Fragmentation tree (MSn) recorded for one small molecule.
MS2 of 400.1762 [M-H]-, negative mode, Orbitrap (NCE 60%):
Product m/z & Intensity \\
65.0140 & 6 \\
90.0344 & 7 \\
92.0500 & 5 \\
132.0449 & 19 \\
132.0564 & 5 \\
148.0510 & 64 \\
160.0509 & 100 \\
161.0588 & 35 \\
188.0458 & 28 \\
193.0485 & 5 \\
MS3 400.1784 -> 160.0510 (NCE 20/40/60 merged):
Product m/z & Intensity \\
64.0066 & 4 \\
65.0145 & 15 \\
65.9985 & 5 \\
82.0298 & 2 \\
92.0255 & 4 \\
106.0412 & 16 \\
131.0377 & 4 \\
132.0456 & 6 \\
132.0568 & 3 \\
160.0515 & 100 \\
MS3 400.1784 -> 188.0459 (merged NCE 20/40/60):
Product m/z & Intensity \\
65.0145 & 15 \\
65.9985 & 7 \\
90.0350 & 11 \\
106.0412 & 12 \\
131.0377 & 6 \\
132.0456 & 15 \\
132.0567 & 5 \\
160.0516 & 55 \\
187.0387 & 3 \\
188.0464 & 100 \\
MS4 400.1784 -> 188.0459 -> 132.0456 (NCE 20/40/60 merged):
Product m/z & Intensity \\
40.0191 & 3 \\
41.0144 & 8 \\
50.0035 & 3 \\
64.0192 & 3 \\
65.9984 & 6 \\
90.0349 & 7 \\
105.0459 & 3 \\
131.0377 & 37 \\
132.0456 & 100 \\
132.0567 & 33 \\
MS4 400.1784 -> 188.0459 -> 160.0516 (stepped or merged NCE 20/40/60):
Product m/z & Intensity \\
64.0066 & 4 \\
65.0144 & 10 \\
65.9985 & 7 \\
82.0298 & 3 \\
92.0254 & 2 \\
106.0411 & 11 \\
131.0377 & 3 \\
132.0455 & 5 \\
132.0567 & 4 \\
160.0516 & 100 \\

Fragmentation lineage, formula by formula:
C23H22N5O2- -(C15H16N2O)-> C8H6N3O-
C23H22N5O2- -(C14H16N2)-> C9H6N3O2- -(CN2O)-> C8H6NO-
C23H22N5O2- -(C14H16N2)-> C9H6N3O2- -(CO)-> C8H6N3O-
formula: C23H23N5O2
smiles: Cc1nc2cc[nH]n2c(=O)c1CC(=O)N(Cc1ccccc1)C(C)c1ccccn1
